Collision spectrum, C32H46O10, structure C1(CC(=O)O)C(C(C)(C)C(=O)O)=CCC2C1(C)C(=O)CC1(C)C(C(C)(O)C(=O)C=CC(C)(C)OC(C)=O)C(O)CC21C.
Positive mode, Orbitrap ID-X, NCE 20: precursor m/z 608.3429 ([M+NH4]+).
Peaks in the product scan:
m/z & Int. & ion \\
161.0961 & 7 & C11H13O+ \\
203.1068 & 57 & C13H15O2+ \\
275.1649 & 5 & C17H23O3+ \\
311.2008 & 12 & C21H27O2+ \\
329.2116 & 13 & C21H29O3+ \\
431.2585 & 19 &  \\
449.2692 & 27 & C29H37O4+ \\
467.2791 & 58 & C29H39O5+ \\
485.2899 & 100 & C29H41O6+ \\
495.2739 & 14 & C30H39O6+ \\
513.2845 & 32 & C30H41O7+ \\
531.2950 & 25 & C30H43O8+ \\
